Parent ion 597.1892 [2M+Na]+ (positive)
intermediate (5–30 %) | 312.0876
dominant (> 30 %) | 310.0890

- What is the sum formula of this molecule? C13H18FNO3S
- Instrument: Bruker timsTOF Pro 2
- CE: 20 eV
- CCS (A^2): 231.3
